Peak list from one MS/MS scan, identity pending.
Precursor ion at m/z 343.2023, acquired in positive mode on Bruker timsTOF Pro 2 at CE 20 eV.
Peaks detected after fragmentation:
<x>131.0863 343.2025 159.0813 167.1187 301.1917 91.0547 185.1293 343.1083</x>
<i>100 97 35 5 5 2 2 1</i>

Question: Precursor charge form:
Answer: [M+H]+
Question: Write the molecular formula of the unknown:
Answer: C20H26N2O3
Question: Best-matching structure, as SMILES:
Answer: CC(=O)N1CCOC2CCN(C(=O)C3(c4ccccc4C)CC3)CC21
